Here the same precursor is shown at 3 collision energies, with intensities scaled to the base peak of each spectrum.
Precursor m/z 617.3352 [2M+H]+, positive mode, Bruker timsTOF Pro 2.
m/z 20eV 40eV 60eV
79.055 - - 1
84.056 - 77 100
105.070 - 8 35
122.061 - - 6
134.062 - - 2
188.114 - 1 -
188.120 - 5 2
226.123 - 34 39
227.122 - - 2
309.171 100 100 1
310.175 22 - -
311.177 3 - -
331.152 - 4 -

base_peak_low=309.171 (C18H21N4O+); base_peak_high=84.056 (C3H6N3+)
- Write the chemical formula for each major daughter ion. 309.171 C18H21N4O+; 226.123 C15H16NO+; 105.070 C8H9+; 84.056 C3H6N3+
- Which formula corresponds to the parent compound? C18H20N4O
- Resolved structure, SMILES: Cc1ccccc1COc1cccc(NCc2nncn2C)c1
